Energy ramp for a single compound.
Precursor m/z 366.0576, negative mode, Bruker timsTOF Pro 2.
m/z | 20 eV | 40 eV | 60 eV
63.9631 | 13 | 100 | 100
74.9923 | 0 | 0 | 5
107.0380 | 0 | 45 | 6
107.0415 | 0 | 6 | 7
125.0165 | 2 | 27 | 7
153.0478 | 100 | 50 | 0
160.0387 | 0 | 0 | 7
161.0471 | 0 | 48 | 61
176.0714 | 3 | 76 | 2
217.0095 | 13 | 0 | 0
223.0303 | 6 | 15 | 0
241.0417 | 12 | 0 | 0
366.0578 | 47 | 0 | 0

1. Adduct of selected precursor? [M-H]-
2. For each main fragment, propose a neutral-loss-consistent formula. 217.0095 C9H10ClO2S-; 176.0714 C10H10NO2-; 161.0471 C9H7NO2-; 125.0165 C7H6Cl-; 107.0380 C6H5NO-; 63.9631 O2S-
3. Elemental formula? C17H18ClNO4S
4. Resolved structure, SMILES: COc1ccccc1NC(=O)C(C)S(=O)(=O)Cc1cccc(Cl)c1
